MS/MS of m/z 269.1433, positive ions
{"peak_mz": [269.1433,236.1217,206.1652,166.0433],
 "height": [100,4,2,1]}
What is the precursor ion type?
[M+H]+
Molecular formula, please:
C12H20N4OS
Which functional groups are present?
pyrimidine
Inferred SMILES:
CC(C)CCNc1ncnc2c1S(=N)(=O)CCC2
Which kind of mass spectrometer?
Orbitrap ID-X
CE:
NCE 20%
